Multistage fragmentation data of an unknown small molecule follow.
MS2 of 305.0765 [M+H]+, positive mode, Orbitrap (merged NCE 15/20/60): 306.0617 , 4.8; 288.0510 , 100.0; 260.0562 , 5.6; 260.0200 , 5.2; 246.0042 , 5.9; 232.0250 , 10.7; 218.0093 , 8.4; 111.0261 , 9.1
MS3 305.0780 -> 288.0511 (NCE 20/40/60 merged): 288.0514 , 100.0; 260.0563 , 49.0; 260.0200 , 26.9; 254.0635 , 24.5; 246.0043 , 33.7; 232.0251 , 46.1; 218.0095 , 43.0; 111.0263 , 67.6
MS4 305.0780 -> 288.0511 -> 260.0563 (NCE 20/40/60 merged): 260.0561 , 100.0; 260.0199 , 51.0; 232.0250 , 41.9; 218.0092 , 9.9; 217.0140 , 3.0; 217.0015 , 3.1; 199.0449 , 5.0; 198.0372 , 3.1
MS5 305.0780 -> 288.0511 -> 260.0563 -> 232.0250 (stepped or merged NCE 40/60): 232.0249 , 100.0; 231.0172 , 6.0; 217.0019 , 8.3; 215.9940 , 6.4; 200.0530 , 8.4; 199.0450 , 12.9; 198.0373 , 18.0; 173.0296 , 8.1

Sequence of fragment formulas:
C15H17N2OS2+ -(H3N)-> C15H14NOS2+ -(CO)-> C14H14NS2+ -(C2H4)-> C12H10NS2+
1. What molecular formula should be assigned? C15H16N2OS2
2. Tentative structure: Cc1ccc(C=Nc2sc3c(c2C(N)=O)CCCC3)s1
